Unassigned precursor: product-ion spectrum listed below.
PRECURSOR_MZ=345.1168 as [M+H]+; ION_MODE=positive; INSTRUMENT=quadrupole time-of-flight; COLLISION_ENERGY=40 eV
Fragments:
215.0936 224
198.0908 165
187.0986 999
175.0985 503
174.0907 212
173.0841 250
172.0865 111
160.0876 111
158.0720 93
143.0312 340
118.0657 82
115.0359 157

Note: [M+H]+ assumed; M = 345.1168 - 1.0073 = 344.1095 Da.
Taking C17H14F2N4O2 from the 81 candidates at 10 ppm (+3.0 ppm error, RDBE 12).
My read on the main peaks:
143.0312 C7H5F2O+, loss of C10H10N4O
118.0657 C8H8N+, loss of C9H7F2N3O2
115.0359 C6H5F2+, loss of C11H10N4O2
Substructures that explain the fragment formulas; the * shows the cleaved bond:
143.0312 *COc1ccc(F)cc1F
115.0359 *c1ccc(F)cc1F
Our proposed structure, Fc1ccc(OCC(=O)Nc2ccccc2-c2nncn2C)c(F)c1, matches the formula C17H14F2N4O2.
